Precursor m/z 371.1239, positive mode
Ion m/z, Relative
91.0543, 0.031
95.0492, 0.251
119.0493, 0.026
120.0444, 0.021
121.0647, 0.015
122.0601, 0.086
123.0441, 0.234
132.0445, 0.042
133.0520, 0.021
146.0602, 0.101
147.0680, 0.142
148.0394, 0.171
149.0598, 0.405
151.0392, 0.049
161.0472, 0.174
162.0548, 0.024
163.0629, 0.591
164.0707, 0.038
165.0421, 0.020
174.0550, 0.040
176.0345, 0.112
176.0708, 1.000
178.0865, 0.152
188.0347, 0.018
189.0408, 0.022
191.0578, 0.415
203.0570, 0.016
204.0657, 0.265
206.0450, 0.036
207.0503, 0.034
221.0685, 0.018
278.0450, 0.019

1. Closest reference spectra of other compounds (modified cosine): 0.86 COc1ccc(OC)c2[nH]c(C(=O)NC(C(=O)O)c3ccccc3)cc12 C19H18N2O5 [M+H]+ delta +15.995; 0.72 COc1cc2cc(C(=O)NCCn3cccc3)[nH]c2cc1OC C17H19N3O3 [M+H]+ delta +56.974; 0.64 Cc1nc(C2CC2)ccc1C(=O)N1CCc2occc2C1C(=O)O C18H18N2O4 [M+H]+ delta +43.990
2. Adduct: [M+H]+
3. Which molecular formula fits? C19H18N2O6
4. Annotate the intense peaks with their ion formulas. 204.0657 C11H10NO3+; 191.0578 C10H9NO3+; 176.0708 C10H10NO2+; 163.0629 C9H9NO2+; 161.0472 C9H7NO2+; 148.0394 C8H6NO2+; 123.0441 C7H7O2+; 95.0492 C6H7O+
5. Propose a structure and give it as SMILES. COc1ccc(OC)c2[nH]c(C(=O)NC(C(=O)O)c3ccc(O)cc3)cc12
6. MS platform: Orbitrap ID-X
7. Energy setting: 60% (normalized)
